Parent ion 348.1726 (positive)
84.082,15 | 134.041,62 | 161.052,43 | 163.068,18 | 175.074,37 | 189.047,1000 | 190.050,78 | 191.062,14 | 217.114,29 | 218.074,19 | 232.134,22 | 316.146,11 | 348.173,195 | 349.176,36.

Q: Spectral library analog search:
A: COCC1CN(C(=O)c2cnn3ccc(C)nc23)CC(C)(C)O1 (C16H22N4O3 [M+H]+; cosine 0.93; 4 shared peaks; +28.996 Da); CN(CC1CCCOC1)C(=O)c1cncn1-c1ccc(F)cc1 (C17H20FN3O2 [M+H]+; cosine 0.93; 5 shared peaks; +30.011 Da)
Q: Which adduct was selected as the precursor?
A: [M+H]+
Q: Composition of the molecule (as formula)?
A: C18H22FN3O3
Q: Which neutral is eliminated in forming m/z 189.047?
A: C8H17NO2
Q: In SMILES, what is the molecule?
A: COCC1CN(C(=O)c2cncn2-c2ccc(F)cc2)CC(C)(C)O1
Q: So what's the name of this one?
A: 4-[1-(4-fluorophenyl)-1H-imidazole-5-carbonyl]-6-(methoxymethyl)-2,2-dimethylmorpholine
Q: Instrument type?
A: Bruker timsTOF Pro 2
Q: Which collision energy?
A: 40 eV
Q: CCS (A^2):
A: 181.6
